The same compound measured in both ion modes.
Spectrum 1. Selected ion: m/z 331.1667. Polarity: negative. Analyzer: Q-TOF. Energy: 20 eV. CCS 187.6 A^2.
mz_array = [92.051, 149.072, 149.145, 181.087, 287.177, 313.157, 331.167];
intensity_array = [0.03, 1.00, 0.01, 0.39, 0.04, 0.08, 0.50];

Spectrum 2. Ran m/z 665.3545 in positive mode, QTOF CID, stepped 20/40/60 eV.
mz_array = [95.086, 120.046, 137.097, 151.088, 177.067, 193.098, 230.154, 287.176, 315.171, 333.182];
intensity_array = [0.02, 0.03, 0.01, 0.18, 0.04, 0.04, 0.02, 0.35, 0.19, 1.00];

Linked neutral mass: 332.1740 from 331.1667 as [M-H]-, 332.1736 from 665.3545 as [2M+H]+
formula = C18H24N2O4
fragments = from the [M-H]- precursor, 313.157 C18H21N2O3-; 287.177 C17H23N2O2-; 181.087 C10H13O3-; 149.072 C8H9N2O-; 92.051 C6H6N-
smiles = CNC(=O)c1ccc(NC(=O)CC2(C(=O)O)CCCCCC2)cc1
